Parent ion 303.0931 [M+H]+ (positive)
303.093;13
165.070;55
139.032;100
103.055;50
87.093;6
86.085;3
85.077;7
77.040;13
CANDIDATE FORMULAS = C13H19ClN2O2S (+0.8 ppm), C14H11F5N2 (+5.2 ppm), C9H23N2O3PS2 (-9.8 ppm); 53 CHNOPSFCl formulas within 10 ppm
FORMULA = C13H19ClN2O2S
PRECURSOR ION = C13H20ClN2O2S+
FRAGMENTS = 103.055 C8H7+; 87.093 C4H11N2+; 85.077 C4H9N2+; 77.040 C6H5+
RDBE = 5
SMILES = c1(Cl)cccc(C(C)N2CCN(S(C)(=O)=O)CC2)c1
NAME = 1-[1-(3-chlorophenyl)ethyl]-4-methanesulfonylpiperazine
INSTRUMENT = Bruker timsTOF Pro 2
COLLISION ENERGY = 20/40/60 eV combined
CCS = 165.9
